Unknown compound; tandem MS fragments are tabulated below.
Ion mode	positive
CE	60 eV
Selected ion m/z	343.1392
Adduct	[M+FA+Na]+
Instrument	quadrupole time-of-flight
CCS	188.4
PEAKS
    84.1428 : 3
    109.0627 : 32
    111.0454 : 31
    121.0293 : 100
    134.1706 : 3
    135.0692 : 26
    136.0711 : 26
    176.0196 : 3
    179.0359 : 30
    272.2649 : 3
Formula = C14H18N4O2
Smiles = CN(Cc1ncnn1C)CC1COc2ccccc2O1
Name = [(2,3-dihydro-1,4-benzodioxin-2-yl)methyl](methyl)[(1-methyl-1H-1,2,4-triazol-5-yl)methyl]amine
